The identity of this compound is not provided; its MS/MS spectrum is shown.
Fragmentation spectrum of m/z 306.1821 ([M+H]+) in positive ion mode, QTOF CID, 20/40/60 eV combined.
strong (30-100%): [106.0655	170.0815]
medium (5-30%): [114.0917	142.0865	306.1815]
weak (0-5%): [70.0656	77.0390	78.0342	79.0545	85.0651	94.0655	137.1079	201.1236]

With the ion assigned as [M+H]+, the free molecule has mass 306.1821 - 1.0073 = 305.1748.
With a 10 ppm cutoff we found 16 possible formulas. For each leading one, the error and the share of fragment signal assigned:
C9H23N9OS +0.6 ppm, 68%
C16H23N3O3 +2.9 ppm, 100%
C14H25F2N3S +3.6 ppm, 79%
C10H24N7O2P +6.3 ppm, 78%
C9H20FN9O2 +7.9 ppm, 76%
Unlike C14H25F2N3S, C16H23N3O3 can explain m/z 114.0917, namely as C6H12NO+.
C16H23N3O3 was retained as the molecular formula: +2.9 ppm, RDBE 7, best fragment agreement.
Which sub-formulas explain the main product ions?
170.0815 C8H12NO3+, loss of C8H12N2
142.0865 C7H12NO2+, loss of C9H12N2O
114.0917 C6H12NO+, loss of C10H12N2O2
106.0655 C7H8N+, loss of C9H16N2O3
85.0651 C5H9O+, loss of C11H15N3O2
Product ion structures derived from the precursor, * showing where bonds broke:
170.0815 *C(=O)CN1CCCCC(O)C1=O
142.0865 *CN1CCCCC(O)C1=O
106.0655 *CCc1ccncc1
85.0651 *CCCCC(*)O
Conclusion: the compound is CN(CCc1ccncc1)C(=O)CN1CCCCC(O)C1=O, formula C16H23N3O3.
